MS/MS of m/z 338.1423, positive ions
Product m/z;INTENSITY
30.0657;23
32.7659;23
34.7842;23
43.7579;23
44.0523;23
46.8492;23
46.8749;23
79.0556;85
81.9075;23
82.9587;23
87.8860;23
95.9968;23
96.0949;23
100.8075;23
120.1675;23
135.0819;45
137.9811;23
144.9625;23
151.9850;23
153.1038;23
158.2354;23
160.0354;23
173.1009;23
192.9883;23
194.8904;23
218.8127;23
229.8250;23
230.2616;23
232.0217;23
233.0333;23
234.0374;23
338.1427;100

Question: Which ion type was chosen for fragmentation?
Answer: [M+H]+
Question: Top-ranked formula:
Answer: C17H23NO4S
Question: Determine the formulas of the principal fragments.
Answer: 79.0556 C6H7+
Question: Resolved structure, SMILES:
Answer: O=C(O)C12CCC(C(=O)NC(CO)Cc3cccs3)(CC1)CC2
Question: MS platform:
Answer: Bruker timsTOF Pro 2
Question: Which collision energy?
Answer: stepped 20/40/60 eV
Question: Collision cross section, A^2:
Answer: 265.3
